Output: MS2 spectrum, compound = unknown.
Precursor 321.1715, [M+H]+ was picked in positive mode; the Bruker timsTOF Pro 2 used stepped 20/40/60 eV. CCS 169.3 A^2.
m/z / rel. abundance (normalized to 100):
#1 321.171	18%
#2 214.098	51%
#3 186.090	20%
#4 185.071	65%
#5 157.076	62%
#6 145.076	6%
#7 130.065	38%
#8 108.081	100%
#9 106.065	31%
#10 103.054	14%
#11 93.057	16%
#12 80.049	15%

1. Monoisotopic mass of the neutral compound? 320.1637
2. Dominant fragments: 214.098 C12H12N3O+, 185.071 C11H9N2O+, 157.076 C10H9N2+, 130.065 C9H8N+, 108.081 C7H10N+
3. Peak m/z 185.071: C11H9N2O+
4. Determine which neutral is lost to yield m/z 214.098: C7H9N
5. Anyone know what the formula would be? C19H20N4O
6. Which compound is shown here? methyl({[4-(pyrazin-2-yloxy)phenyl]methyl})[1-(pyridin-3-yl)ethyl]amine
7. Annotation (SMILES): CC(c1cccnc1)N(C)Cc1ccc(Oc2cnccn2)cc1
